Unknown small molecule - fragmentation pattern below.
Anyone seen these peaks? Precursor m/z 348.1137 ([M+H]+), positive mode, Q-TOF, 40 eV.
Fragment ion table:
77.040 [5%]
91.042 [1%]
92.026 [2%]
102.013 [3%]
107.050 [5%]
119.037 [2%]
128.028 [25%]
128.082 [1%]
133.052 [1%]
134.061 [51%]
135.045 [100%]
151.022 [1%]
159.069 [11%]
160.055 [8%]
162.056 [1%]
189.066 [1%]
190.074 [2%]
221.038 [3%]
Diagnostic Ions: 77.040 = phenyl
Formula: C15H17N5O3S
Rdbe: 10
Name: 3-({[4-(2-methoxyethyl)-4H-1,2,4-triazol-3-yl]sulfanyl}methyl)-5-(4-methoxyphenyl)-1,2,4-oxadiazole
Smiles: COCCn1cnnc1SCc1noc(-c2ccc(OC)cc2)n1
